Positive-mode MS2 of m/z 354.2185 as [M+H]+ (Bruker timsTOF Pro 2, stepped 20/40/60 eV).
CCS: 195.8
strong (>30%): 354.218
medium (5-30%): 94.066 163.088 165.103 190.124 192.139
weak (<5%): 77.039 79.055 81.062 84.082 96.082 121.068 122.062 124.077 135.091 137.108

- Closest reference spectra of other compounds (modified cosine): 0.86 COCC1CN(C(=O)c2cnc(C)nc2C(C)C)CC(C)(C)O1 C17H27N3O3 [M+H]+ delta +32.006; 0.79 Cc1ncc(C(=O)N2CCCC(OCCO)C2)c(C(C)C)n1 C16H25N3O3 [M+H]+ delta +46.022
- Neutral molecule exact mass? 353.2103
- Which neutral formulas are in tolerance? C21H27N3O2 (+2.5 ppm), C18H31ClF3N (+4.3 ppm), C19H26F3N3 (+9.5 ppm); 30 CHNOPSFCl formulas within 10 ppm
- State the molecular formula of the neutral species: C21H27N3O2
- Tentative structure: C1CN(C(=O)c2cnc(C)nc2C(C)C)CCC1c1cccc(OC)c1
